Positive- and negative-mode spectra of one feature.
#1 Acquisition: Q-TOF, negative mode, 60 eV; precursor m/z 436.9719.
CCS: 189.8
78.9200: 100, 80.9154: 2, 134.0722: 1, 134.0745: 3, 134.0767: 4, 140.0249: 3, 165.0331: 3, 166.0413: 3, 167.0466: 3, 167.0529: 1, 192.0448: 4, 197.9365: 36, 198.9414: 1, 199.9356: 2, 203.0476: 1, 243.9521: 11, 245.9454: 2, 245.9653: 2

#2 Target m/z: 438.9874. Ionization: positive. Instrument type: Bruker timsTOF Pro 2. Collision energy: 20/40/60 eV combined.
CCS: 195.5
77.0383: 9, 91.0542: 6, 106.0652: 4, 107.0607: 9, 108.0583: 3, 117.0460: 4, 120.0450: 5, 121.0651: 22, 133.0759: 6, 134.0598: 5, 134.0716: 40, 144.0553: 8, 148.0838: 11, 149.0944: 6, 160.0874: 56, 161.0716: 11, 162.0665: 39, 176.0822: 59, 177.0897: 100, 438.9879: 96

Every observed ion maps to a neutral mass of 437.9792 from 436.9719 as [M-H]-; 437.9801 from 438.9874 as [M+H]+.
1. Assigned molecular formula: C16H12BrFN4O3S
2. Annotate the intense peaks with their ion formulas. from the [M-H]- precursor, 197.9365 C7H2BrFN-; 140.0249 C8H2N3-; 78.9200 Br-
3. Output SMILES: Cc1ccc(-c2n[nH]c(NS(=O)(=O)c3cc(Br)c(C#N)cc3F)c2C)o1
